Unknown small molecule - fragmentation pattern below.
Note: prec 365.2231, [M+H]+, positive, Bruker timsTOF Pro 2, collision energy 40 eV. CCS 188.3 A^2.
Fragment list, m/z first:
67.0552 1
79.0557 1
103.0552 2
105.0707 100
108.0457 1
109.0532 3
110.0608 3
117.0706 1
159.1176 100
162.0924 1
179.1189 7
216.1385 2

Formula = C23H28N2O2
Smiles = Cc1cccc(C2(C(=O)N3CCC(OCc4ccncc4)C3)CCCC2)c1
